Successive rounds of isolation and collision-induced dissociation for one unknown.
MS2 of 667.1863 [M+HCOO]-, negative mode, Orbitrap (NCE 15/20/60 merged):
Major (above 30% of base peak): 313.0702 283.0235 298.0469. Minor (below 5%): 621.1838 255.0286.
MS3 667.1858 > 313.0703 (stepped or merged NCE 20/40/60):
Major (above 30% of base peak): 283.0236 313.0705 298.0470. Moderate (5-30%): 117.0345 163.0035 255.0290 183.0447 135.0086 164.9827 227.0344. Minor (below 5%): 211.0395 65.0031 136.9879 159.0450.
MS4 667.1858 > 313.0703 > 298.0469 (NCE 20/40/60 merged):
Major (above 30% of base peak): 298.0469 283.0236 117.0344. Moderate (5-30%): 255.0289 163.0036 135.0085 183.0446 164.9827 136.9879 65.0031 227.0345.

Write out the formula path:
C30H35O17- -(C13H22O11)-> C17H13O6- -(CH3)-> C16H10O6-
Proposed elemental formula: C29H34O15. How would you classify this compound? Flavonoid glycosides. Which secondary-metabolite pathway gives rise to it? Shikimates and Phenylpropanoids / Flavonoids / Flavones. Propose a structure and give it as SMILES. COc1ccc(-c2cc(=O)c3c(O)c(OC)c(OC4OC(COC5OC(C)C(O)C(O)C5O)C(O)C(O)C4O)cc3o2)cc1. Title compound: Pectolinarin. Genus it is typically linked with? Cirsium.
